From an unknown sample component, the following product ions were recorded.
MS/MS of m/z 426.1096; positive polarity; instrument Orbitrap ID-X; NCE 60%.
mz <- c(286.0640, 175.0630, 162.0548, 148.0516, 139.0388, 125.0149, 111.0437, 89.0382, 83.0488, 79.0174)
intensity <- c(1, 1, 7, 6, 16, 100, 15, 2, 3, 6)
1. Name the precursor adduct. [M+H]+
2. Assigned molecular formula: C23H20ClNO5
3. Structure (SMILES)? COC(=O)c1ccc(COc2cccc3c2CCN(Cc2ccc(Cl)cc2)C3=O)o1
